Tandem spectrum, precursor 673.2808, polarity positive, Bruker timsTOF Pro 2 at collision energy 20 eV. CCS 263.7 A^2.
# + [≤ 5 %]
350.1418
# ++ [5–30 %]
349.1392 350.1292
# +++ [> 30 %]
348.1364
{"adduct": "[2M+Na]+", "neutral_mass": "325.1460", "formula": "C15H23N3O3S"}
